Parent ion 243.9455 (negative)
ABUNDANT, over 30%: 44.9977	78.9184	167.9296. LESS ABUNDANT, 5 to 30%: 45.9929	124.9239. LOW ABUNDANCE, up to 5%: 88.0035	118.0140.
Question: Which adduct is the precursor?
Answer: [M+HCOO]-
Question: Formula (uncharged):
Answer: C3H6BrNO4
Question: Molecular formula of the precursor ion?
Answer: C4H7BrNO6-
Question: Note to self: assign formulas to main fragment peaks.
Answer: 167.9296 C2H3BrNO3-; 118.0140 C3H4NO4-; 88.0035 C2H2NO3-; 78.9184 Br-; 45.9929 NO2-
Question: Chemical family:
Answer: Organic 1,3-dipolar compounds > Allyl-type 1,3-dipolar organic compounds > Organic nitro compounds
Question: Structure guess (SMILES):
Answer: O=[N+]([O-])C(Br)(CO)CO
Question: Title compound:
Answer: bronopol
Question: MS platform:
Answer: Orbitrap ID-X
Question: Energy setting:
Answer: 20% (normalized)
